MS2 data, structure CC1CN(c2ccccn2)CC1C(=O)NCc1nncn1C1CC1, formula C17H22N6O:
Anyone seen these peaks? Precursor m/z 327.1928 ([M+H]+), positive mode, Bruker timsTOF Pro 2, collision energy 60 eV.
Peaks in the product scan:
[189.103,0.448], [171.093,1.000], [161.108,0.507], [156.069,0.307], [146.084,0.347], [144.082,0.371], [107.061,0.434], [78.035,0.437]
